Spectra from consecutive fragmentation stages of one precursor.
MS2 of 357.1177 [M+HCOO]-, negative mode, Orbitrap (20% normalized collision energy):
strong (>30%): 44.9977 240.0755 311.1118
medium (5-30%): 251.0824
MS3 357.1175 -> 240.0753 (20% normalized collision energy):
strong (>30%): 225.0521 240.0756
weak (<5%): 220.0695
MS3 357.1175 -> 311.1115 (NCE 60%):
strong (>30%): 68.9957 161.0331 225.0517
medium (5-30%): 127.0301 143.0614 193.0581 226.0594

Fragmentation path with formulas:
C15H16F3N4O3- -(C4H7NO3)-> C11H9F3N3-
C15H16F3N4O3- -(CH2O2)-> C14H14F3N4O-
- what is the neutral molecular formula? C14H15F3N4O
- Compound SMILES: CCNC(=O)CN(C)c1nc(C(F)(F)F)nc2ccccc12
